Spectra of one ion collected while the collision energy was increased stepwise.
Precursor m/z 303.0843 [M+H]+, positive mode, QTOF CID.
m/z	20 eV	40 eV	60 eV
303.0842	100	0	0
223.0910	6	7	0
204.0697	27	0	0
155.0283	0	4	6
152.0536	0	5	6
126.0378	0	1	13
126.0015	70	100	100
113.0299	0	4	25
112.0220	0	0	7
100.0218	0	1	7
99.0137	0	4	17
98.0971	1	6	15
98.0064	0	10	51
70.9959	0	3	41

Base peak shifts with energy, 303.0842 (C12H19N2O3S2+) first, then 126.0015 (C5H4NOS+) at the top of the ramp.
What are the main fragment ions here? 204.0697 C8H14NO3S+, 126.0015 C5H4NOS+, 113.0299 C5H7NS+, 99.0137 C4H5NS+, 98.0971 C6H12N+, 98.0064 C4H4NS+, 70.9959 C3H3S+
What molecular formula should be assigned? C12H18N2O3S2
SMILES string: s1cnc(C)c1C(=O)N1CCCCC(S(C)(=O)=O)C1
Which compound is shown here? 3-methanesulfonyl-1-(4-methyl-1,3-thiazole-5-carbonyl)azepane
